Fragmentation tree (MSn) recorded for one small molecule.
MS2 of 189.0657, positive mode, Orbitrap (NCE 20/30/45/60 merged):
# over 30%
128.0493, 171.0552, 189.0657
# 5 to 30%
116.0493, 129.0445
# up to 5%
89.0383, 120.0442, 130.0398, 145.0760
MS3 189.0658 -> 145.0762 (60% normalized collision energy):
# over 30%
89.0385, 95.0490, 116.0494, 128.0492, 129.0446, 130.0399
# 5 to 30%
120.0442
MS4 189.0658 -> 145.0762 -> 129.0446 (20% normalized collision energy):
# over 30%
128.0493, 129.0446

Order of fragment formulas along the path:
C10H9N2O2+ -(CO2)-> C9H9N2+ -(CH4)-> C8H5N2+
How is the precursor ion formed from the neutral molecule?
[M+H]+
Assigned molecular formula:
C10H8N2O2
Top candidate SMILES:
C(=O)(O)c1cnc2ccccc2c1N
Compound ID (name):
4-aminoquinoline-3-carboxylic Acid
